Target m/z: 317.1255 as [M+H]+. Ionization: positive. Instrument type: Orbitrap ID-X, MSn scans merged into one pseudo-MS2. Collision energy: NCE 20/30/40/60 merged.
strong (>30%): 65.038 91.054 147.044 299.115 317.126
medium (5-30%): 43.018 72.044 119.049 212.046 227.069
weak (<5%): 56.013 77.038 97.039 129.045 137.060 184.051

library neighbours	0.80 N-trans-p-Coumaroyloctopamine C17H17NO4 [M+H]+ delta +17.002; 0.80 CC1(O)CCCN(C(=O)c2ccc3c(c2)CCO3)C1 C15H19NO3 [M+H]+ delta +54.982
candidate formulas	C11H23F2N2O2PS (-1.2 ppm), C15H16N4O4 (+3.4 ppm), C11H21FO9 (+4.0 ppm), C13H18F2N4OS (+4.1 ppm); 24 CHNOPSFCl formulas within 5 ppm
formula	C15H16N4O4
precursor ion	C15H17N4O4+
groups	amide; ketone; methoxy; benzene ring
smiles	COc1nc(CNC(=O)c2ccc(C(C)=O)cc2)nc(OC)n1
